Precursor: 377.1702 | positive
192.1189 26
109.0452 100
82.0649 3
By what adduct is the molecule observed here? [M+H]+. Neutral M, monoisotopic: 376.1621. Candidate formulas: C20H25FN2O2S (+2.2 ppm), C17H29ClF4S (+3.9 ppm), C20H20N6O2 (-4.9 ppm); 101 CHNOPSFCl formulas within 10 ppm. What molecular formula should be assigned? C20H25FN2O2S. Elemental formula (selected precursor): C20H26FN2O2S+. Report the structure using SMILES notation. CCc1ccc(S(=O)(=O)NC2CCN(Cc3ccccc3F)CC2)cc1. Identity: 4-ethyl-N-{1-[(2-fluorophenyl)methyl]piperidin-4-yl}benzene-1-sulfonamide. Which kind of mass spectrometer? Bruker timsTOF Pro 2. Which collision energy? 40 eV. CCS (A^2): 189.0.
